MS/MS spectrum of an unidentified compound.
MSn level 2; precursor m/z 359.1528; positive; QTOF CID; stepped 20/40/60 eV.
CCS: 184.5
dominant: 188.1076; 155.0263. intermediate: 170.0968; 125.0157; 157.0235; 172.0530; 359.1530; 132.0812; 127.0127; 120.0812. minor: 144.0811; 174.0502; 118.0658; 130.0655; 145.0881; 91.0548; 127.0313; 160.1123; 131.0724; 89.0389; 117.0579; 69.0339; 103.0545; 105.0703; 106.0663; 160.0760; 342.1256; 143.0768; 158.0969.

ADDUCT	[M+H]+
DIAGNOSTIC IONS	125.0157 = chlorobenzyl; 91.0548 = benzyl/tropylium
FORMULA	C20H23ClN2O2
GROUPS	lactam; methoxy; secondary amine; benzene ring; aryl chloride
SMILES	COc1cccc(Cl)c1CNC(C)c1cccc(N2CCCC2=O)c1
